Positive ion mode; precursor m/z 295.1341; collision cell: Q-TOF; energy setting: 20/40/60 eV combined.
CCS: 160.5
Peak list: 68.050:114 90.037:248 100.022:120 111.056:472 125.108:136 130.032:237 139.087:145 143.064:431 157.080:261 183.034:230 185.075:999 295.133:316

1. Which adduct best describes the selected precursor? [M+H]+
2. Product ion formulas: 185.075 C8H13N2OS+; 157.080 C7H13N2S+; 143.064 C6H11N2S+; 111.056 C5H7N2O+; 90.037 C3H8NS+
3. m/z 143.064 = C6H11N2S+
4. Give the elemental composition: C12H18N6OS
5. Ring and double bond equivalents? 7
6. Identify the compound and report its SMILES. CCN(CC(C)C#N)C(=O)CSc1nnnn1C1CC1
7. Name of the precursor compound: N-(2-cyano-2-methylethyl)-2-[(1-cyclopropyl-1H-1,2,3,4-tetrazol-5-yl)sulfanyl]-N-ethylacetamide
